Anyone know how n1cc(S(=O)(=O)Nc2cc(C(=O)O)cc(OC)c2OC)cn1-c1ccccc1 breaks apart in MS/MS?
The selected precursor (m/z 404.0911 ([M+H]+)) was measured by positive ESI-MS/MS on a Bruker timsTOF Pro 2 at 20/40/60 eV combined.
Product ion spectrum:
{136.040, 22} [C7H6NO2+]
{144.070, 6}
{164.035, 36} [C8H6NO3+]
{180.065, 9} [C9H10NO3+]
{182.045, 70} [C8H8NO4+]
{197.069, 100}
{386.081, 6} [C18H16N3O5S+]
